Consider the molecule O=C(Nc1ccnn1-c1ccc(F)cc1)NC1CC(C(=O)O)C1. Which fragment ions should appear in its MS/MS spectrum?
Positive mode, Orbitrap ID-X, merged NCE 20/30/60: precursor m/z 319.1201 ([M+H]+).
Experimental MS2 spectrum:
MZ Intensity
110.0401 5.9
124.0558 46.1
134.0401 8.6
137.0510 26.3
149.0510 4.5
151.0666 21.3
161.0511 7.8
178.0776 100.0
204.0568 40.6
319.1202 15.9
